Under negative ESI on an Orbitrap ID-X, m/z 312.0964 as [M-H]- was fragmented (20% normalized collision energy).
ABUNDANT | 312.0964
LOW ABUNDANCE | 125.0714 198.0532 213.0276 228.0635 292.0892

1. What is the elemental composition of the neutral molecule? C14H14F3N3O2
2. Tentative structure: Cn1c(NCc2cccc(C(F)(F)F)c2)cc(=O)n(C)c1=O
